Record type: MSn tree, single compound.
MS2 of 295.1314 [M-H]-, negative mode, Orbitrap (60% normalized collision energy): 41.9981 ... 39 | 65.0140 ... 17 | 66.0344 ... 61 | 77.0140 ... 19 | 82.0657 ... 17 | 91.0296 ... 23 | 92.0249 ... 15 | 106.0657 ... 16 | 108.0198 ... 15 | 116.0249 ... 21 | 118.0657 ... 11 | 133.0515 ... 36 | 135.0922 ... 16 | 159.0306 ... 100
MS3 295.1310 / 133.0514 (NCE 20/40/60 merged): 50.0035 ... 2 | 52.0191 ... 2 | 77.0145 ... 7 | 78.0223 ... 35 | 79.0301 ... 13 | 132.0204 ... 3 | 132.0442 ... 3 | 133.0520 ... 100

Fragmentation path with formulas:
C15H15N6O-, minus C9H10N2O gives C6H5N4-
Formula: C15H16N6O
Smiles: Cn1nc2c(c1C(=O)Nc1ccc3ncnn3c1)CCCC2
